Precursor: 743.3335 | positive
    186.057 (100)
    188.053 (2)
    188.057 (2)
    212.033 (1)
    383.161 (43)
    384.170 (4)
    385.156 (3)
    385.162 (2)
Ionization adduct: [2M+Na]+. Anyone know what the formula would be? C16H28N2O5S. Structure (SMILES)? CC(NC(=O)NCC1CCCCS1(=O)=O)C1CC(C(=O)O)C1(C)C. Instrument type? Bruker timsTOF Pro 2. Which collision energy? 60 eV. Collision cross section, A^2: 260.6.
